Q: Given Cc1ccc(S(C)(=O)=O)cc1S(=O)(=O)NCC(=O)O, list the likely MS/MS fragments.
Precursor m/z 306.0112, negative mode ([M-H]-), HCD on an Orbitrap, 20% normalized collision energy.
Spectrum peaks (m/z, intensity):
- Tall: 232.9941	306.0106
- Medium: 169.0323	248.0050
- Short: 198.0587	262.0206
